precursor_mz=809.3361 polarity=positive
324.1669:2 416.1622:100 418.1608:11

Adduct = [2M+Na]+
Formula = C19H27N3O4S
Instrument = Bruker timsTOF Pro 2
Collision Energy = stepped 20/40/60 eV
Ccs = 268.1
